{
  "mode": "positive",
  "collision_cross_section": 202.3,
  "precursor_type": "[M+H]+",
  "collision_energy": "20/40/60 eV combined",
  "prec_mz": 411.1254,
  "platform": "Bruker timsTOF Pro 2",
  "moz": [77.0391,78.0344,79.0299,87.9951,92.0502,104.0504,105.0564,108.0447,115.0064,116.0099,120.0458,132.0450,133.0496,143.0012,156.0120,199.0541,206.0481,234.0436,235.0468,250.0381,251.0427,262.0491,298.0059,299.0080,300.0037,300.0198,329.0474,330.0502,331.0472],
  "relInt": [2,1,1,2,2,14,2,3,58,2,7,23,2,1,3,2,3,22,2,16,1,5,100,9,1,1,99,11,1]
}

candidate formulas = C18H23ClN4O3S (+0.4 ppm), C18H21Cl2FN6 (-1.8 ppm), C11H19F5N6O3S (+5.3 ppm), C15H23FN2O8S (+5.4 ppm); 215 CHNOPSFCl formulas within 10 ppm
formula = C18H23ClN4O3S
fragments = 329.0474 C12H14ClN4O3S+, 298.0059 C11H9ClN3O3S+, 115.0064 C4H4ClN2+
groups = amide, sulfonamide, benzene ring, pyrazole, aryl chloride
smiles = CN(C1CCCCC1)S(=O)(=O)c1ccc(NC(=O)Cn2cc(Cl)cn2)cc1
